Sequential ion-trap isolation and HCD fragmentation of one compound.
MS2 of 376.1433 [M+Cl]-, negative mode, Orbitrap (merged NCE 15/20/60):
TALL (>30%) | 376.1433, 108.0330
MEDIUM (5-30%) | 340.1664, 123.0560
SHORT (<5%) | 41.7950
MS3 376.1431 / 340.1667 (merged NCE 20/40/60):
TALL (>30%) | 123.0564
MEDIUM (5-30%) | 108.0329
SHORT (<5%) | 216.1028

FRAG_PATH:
C19H23ClN3O3-, minus ClH gives C19H22N3O3-
{"formula": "C19H23N3O3", "smiles": "COc1ccc(NC(=O)NC(CC2CCOC2)c2ccccc2)cn1"}
